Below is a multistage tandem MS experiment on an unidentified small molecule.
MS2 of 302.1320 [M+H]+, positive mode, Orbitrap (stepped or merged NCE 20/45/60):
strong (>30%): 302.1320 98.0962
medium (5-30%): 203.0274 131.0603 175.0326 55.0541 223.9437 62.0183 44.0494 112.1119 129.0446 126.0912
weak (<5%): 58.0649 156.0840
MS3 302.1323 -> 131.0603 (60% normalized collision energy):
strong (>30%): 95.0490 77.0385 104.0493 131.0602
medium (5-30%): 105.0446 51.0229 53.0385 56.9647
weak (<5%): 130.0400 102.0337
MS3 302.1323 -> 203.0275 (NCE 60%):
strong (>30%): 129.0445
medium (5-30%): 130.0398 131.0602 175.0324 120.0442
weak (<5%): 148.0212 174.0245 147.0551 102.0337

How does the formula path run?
C16H20N3OS+ -(C8H13NOS)-> C8H7N2+
C16H20N3OS+ -(C6H13N)-> C10H7N2OS+
Formula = C16H19N3OS
Smiles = O=C(CSc1ncnc2ccccc12)N1CCCCCC1
Name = 1-(azepan-1-yl)-2-(quinazolin-4-ylthio)ethanone
